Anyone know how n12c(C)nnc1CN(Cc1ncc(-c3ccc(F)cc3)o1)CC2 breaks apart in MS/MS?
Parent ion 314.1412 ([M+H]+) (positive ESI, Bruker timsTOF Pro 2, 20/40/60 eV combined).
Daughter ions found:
[95.030,26]|[101.039,142]|[110.072,52]|[121.046,673]|[123.025,59]|[123.068,53]|[123.093,30]|[137.083,140]|[138.091,294]|[151.099,54]|[176.051,355]|[314.142,1000]
